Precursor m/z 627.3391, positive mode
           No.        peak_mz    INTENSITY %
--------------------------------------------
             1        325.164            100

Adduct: [2M+Na]+
Formula: C16H22N4O2
Fragments: 325.164 C16H22N4NaO2+
Instrument: Bruker timsTOF Pro 2
Collision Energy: 40 eV
Ccs: 238.7
